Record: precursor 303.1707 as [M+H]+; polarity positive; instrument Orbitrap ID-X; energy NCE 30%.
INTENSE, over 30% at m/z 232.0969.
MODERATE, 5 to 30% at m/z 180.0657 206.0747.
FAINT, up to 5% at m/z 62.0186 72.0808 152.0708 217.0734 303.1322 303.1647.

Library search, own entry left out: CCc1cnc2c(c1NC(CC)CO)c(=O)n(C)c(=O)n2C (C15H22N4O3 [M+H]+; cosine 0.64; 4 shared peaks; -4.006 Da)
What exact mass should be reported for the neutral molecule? 302.1630
What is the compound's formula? C17H22N2O3
What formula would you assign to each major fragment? 232.0969 C13H14NO3+, 217.0734 C12H11NO3+
Name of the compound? 5,8-dimethoxy-2-methyl-3-(1-pyrrolidinylmethyl)-4-quinolinol
Compound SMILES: COc1ccc(OC)c2c(=O)c(CN3CCCC3)c(C)[nH]c12
